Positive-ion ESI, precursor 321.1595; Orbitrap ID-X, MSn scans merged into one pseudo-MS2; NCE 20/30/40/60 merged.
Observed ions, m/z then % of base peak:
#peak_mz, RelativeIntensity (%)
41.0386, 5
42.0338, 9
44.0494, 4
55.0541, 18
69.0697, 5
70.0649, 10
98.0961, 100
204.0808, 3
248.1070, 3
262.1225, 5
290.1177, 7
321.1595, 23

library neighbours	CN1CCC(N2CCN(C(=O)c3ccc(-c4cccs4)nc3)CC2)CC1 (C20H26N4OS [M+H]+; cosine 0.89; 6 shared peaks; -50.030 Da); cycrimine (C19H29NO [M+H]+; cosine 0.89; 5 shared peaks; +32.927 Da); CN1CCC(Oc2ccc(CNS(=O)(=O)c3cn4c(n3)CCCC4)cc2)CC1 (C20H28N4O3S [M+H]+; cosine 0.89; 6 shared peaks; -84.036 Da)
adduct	[M+H]+
candidate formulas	C20H20N2O2 (-0.8 ppm), C11H22FN6O2P (-1.1 ppm), C14H25ClF4O (-2.4 ppm), C13H17FN8O (+4.0 ppm), C9H22F2N4O6 (+4.6 ppm); 18 CHNOPSFCl formulas within 5 ppm
formula	C20H20N2O2
precursor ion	C20H21N2O2+
rdbe	12
smiles	O=C(CN1CCCCC1)Nc1cccc2c1C(=O)c1ccccc1-2
